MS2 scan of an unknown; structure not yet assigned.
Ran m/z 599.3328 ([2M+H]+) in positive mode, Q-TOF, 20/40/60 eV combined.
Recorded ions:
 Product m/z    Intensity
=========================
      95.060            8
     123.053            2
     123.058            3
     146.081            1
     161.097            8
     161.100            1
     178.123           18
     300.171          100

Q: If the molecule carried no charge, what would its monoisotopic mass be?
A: 299.1634
Q: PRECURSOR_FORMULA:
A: C34H43N6O4+
Q: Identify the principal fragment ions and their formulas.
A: 300.171 C17H22N3O2+, 178.123 C11H16NO+, 161.097 C11H13O+, 95.060 C5H7N2+
Q: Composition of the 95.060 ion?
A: C5H7N2+
Q: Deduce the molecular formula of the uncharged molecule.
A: C17H21N3O2
Q: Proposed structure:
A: COc1ccccc1C1CCN(C(=O)Cc2cnn(C)c2)C1
